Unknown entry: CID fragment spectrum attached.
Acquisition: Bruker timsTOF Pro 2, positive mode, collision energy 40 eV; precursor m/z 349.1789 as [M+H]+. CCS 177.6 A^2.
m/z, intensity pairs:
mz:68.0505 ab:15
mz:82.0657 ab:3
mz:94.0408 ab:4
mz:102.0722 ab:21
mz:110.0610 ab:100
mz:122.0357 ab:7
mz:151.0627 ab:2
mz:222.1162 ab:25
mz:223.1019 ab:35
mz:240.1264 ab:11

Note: [M+H]+ assumed; M = 349.1789 - 1.0073 = 348.1716 Da.
Neutral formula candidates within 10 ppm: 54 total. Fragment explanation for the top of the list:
C18H25ClN4O -0.2 ppm, 91%
C13H22F2N6O3 -1.5 ppm, 100%
C16H21FN6O2 +1.8 ppm, 100%
C14H26FN4O3P -3.0 ppm, 100%
C15H26ClFN4O2 -3.5 ppm, 100%
Candidates C16H21FN6O2 and C13H22F2N6O3 explain the spectrum equally; C16H21FN6O2 is correct (+1.8 ppm, RDBE 9).
Fragment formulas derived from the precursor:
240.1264 C10H15FN5O+, loss of C6H7NO
222.1162 C10H13FN5+, loss of C6H9NO2
102.0722 C5H9FN+, loss of C11H13N5O2
82.0657 C5H8N+, loss of C11H14FN5O2
68.0505 C4H6N+, loss of C12H16FN5O2
Structural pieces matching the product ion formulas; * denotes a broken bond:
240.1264 *N1CC(F)CC1CNC(=O)c1nccnc1N
Answer: C16H21FN6O2, Cc1noc(C)c1CN1CC(F)CC1CNC(=O)c1nccnc1N
